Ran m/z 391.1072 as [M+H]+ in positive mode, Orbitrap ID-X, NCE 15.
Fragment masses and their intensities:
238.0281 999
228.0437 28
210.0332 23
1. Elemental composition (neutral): C17H18N4O5S
2. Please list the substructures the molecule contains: amide, lactam, methoxy, thioether, benzene ring
3. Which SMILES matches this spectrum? COc1ccc(NC(=O)Cn2ncc3c(c2=O)N(C)C(=O)CS3)c(OC)c1
